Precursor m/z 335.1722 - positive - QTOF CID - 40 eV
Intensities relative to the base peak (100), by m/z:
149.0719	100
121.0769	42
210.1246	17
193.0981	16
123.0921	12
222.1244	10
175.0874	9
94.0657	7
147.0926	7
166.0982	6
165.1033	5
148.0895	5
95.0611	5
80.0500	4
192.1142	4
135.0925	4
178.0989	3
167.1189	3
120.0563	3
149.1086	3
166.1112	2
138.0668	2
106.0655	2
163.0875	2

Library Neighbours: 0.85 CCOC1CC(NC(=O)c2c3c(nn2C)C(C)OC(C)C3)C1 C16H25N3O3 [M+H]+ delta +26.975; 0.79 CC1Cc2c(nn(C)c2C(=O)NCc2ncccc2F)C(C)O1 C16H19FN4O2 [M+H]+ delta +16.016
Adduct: [M+H]+
Neutral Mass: 334.1641
Formula: C16H22N4O4
Fragments: 210.1246 C10H16N3O2+; 149.0719 C8H9N2O+; 121.0769 C7H9N2+
Smiles: COCc1nocc1CNC(=O)c1c2c(nn1C)C(C)OC(C)C2
